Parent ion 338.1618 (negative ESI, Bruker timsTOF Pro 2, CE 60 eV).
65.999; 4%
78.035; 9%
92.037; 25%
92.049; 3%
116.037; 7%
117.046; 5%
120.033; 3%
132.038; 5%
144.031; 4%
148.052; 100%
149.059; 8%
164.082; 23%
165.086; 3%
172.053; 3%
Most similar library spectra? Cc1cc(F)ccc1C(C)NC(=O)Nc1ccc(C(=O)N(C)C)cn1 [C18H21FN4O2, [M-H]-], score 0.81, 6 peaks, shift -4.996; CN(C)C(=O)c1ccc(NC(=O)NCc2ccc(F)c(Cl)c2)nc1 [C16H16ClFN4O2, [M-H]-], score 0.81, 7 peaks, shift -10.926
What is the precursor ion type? [M-H]-
Top-ranked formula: C18H21N5O2
What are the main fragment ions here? 164.082 C8H10N3O-; 148.052 C7H6N3O-; 116.037 C7H4N2-; 92.037 C5H4N2-; 78.035 C5H4N-
Count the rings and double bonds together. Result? 11
Structure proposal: n1cccc(C2C(Nc3ccc(C(=O)N(C)C)cn3)CC(=O)N2C)c1
